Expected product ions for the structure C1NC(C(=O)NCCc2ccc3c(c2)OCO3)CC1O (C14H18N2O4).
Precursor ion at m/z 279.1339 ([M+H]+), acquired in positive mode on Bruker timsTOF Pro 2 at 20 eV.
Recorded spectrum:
[279.1353] 100 <C14H19N2O4+>, [261.1243] 3 <C14H17N2O3+>, [166.0873] 54 <C9H12NO2+>, [149.0610] 46 <C9H9O2+>, [86.0612] 97 <C4H8NO+>, [68.0505] 2 <C4H6N+>
